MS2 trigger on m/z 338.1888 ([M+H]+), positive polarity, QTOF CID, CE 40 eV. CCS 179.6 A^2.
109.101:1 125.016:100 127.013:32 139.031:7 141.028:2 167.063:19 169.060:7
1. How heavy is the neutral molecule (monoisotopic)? 337.1809
2. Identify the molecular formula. C19H28ClNO2
3. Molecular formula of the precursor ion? C19H29ClNO2+
4. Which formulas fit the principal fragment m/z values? 167.063 C10H12Cl+; 125.016 C7H6Cl+
5. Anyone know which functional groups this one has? amide, alcohol, benzene ring, piperidine, aryl chloride
6. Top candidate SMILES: CCCC1(O)CCN(C(=O)C(C)(C)Cc2cccc(Cl)c2)CC1
